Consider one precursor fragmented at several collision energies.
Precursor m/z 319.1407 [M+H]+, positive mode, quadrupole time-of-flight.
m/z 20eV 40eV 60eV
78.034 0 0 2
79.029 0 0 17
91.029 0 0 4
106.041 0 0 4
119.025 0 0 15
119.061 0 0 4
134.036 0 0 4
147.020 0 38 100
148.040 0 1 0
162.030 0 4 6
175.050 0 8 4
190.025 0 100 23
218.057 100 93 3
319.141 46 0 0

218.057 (C10H8N3O3+) is most intense at low collision energy but is overtaken by 147.020 (C7H3N2O2+) at high collision energy.
Q: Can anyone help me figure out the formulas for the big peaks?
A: 218.057 C10H8N3O3+, 190.025 C8H4N3O3+, 147.020 C7H3N2O2+
Q: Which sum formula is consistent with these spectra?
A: C15H18N4O4
Q: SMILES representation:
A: C(=O)(NCC1CCOC1)c1cnc2c(c1)c(=O)[nH]c(=O)n2CC
